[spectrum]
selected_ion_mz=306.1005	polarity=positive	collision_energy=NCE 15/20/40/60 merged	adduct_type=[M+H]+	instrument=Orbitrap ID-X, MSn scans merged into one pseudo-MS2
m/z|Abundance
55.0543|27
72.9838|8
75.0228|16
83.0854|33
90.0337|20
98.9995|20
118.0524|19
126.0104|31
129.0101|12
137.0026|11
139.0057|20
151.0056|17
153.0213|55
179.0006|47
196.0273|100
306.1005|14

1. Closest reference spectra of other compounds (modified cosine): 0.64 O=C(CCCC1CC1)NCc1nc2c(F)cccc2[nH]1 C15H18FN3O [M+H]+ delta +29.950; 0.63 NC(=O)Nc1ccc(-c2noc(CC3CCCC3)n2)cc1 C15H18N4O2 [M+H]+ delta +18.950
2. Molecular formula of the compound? C15H16ClN3O2
3. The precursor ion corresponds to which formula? C15H17ClN3O2+
4. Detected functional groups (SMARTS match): amide; benzene ring; aryl chloride
5. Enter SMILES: O=C(Nc1nnc(-c2ccccc2Cl)o1)C1CCCCC1
